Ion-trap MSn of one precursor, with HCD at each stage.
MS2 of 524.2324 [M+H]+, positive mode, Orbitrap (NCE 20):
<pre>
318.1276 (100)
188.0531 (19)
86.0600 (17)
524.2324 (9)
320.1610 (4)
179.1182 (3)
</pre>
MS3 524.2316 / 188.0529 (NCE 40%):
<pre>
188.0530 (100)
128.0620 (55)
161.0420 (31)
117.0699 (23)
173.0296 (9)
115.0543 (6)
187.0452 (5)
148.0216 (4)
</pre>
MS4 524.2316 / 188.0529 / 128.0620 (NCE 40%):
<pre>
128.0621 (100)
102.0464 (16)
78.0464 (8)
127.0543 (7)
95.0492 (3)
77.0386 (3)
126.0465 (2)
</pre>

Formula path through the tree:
C27H34N5O4S+, minus C16H24N4O4 gives C11H10NS+
What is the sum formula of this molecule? C27H33N5O4S
Class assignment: Organic acids and derivatives > Carboxylic acids and derivatives > Amino acids, peptides, and analogues
Write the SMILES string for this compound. Cc1ncsc1-c1ccc(CNC(=O)C2CC(O)CN2C(=O)C(NC(=O)C2(C#N)CC2)C(C)(C)C)cc1
